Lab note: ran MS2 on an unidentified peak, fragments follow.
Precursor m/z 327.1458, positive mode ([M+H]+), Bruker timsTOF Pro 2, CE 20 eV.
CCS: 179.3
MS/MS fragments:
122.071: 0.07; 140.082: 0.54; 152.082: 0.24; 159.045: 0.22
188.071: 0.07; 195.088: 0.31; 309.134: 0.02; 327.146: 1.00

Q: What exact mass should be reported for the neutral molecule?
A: 326.1379
Q: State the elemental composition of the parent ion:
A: C17H19N4O3+
Q: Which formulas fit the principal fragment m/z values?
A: 195.088 C8H11N4O2+; 188.071 C11H10NO2+; 159.045 C10H7O2+; 152.082 C7H10N3O+; 140.082 C6H10N3O+
Q: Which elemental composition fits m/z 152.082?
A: C7H10N3O+
Q: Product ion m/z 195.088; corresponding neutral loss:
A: C9H8O
Q: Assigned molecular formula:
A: C17H18N4O3
Q: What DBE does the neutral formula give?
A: 11
Q: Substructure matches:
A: amide; benzene ring; furan
Q: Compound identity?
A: rac-3-methyl-N-{[(2R,3R)-2-(1H-1,2,4-triazol-5-yl)oxolan-3-yl]methyl}-1-benzofuran-2-carboxamide
Q: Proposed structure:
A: Cc1c(C(=O)NCC2CCOC2c2ncn[nH]2)oc2ccccc12
